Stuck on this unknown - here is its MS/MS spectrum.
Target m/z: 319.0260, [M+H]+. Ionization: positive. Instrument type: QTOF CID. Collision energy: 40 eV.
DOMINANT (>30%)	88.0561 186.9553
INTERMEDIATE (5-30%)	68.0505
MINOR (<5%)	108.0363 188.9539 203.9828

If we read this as [M+H]+, the neutral should be 319.0260 - 1.0073 = 318.0187 Da.
Elemental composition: C12H13BrF2N2O, +2.5 ppm, RDBE 6.
Taking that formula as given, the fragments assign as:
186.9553 C7H5BrF+, loss of C5H9FN2O
88.0561 C4H7FN+, loss of C8H7BrFNO
68.0505 C4H6N+, loss of C8H8BrF2NO
Substructure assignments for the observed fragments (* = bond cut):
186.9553 *Cc1cc(F)ccc1Br
88.0561 *C1CC(F)CN1
68.0505 *C1CNC(*)C1
Everything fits O=C(NCc1cc(F)ccc1Br)C1CC(F)CN1, a C12H13BrF2N2O molecule.
